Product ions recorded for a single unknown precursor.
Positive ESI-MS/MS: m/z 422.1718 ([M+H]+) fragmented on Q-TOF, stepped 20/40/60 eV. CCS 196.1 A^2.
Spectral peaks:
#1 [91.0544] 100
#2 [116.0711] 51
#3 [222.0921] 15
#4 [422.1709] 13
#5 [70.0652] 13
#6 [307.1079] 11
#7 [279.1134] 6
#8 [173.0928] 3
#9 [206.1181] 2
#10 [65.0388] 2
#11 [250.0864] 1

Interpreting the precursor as [M+H]+ gives M = 422.1718 - 1.0073, i.e. 421.1645 Da.
Taking C23H23N3O5 from the 153 candidates at 10 ppm (+1.8 ppm error, RDBE 14).
Given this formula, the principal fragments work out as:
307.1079 C18H15N2O3+, loss of C5H9NO2
222.0921 C15H12NO+, loss of C8H12N2O4
116.0711 C5H10NO2+, loss of C18H14N2O3
91.0544 C7H7+, loss of C16H17N3O5; benzyl/tropylium
70.0652 C4H8N+, loss of C19H16N2O5; pyrrolinium (proline/pyrrolidine immonium)
Substructure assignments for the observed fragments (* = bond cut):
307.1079 *C(=O)CNC(=O)C1c2ccccc2C(=O)N1Cc1ccccc1
222.0921 *C1c2ccccc2C(=O)N1Cc1ccccc1
116.0711 *N1CCCC1C(=O)O
91.0544 *Cc1ccccc1
Output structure O=C(O)C1CCCN1C(=O)CNC(=O)C1c2ccccc2C(=O)N1Cc1ccccc1, formula C23H23N3O5.
